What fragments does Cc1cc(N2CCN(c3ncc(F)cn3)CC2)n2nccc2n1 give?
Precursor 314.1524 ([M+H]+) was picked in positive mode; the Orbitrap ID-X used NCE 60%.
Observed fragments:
175.0977 <138> (C9H11N4+); 167.0726 <43> (C7H8FN4+); 166.0772 <1000> (C8H9FN3+); 151.0536 <151>; 149.0507 <31> (C8H6FN2+); 148.0866 <98> (C8H10N3+); 140.0615 <76> (C6H7FN3+); 137.0507 <31> (C7H6FN2+)
134.0709 <43> (C7H8N3+); 126.0458 <37> (C5H5FN3+); 124.0301 <211> (C5H3FN3+); 119.0600 <30> (C7H7N2+); 115.0298 <185>; 114.0458 <36> (C4H5FN3+); 105.0444 <30> (C6H5N2+); 96.0440 <88>
